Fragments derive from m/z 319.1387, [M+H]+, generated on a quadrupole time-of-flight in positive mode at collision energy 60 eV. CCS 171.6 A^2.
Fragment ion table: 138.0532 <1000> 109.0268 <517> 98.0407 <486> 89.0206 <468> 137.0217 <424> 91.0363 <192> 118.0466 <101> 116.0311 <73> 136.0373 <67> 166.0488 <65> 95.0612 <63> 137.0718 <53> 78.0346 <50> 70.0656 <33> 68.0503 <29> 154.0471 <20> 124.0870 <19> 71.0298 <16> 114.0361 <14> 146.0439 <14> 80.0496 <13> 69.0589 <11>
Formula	C13H17F3N4O2
Smiles	n1oc(C)nc1C1(NC(=O)C2CNCC2C(F)(F)F)CCC1
